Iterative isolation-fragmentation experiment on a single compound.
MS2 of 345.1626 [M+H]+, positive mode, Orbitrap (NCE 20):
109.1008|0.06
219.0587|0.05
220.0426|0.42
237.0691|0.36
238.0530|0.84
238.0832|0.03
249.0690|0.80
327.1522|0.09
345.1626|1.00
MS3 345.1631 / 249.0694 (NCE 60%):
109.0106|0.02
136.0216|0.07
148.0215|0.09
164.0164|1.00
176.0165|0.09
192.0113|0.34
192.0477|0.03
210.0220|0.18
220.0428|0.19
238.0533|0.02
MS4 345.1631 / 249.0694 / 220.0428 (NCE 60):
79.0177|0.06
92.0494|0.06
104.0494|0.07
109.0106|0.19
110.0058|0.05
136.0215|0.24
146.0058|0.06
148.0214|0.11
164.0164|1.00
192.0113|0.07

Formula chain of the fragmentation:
C19H25N2O2S+, minus C7H12 gives C12H13N2O2S+, minus CH3N gives C11H10NO2S+
1. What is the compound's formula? C19H24N2O2S
2. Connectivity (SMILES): CCn1ccc2sc(C)c(C(=O)NCCC3=CCCCC3)c2c1=O
3. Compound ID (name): N-[2-(CYCLOHEX-1-EN-1-YL)ETHYL]-5-ETHYL-2-METHYL-4-OXO-4H,5H-THIENO[3,2-C]PYRIDINE-3-CARBOXAMIDE
